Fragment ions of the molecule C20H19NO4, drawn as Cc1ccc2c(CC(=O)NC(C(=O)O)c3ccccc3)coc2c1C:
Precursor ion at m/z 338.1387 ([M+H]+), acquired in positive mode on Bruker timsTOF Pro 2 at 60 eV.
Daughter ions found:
159.0809 999
79.0545 827
116.0628 745
91.0549 675
115.0549 368
107.0500 366
106.0658 334
131.0862 318
77.0388 251
129.0703 167
128.0625 101
135.0451 92
105.0711 54
119.0857 47
127.0538 41
103.0565 24
CCS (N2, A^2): 179.7
